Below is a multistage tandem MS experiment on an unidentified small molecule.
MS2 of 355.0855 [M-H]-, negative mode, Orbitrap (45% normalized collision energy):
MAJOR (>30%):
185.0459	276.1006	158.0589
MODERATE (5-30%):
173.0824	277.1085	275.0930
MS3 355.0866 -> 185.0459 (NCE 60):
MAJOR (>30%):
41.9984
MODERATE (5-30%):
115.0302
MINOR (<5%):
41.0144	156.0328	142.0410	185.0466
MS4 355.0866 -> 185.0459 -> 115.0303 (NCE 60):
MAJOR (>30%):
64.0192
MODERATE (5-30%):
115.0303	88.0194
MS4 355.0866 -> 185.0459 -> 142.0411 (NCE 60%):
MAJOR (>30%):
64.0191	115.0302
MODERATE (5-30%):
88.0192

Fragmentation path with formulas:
C17H15N4O3S- -(C8H10O2S)-> C9H5N4O- -(CHNO)-> C8H4N3-
Question: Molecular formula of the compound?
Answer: C17H16N4O3S
Question: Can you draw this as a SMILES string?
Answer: CS(=O)(=O)Cc1ccc(C(=O)Nc2cccc(-c3ncn[nH]3)c2)cc1
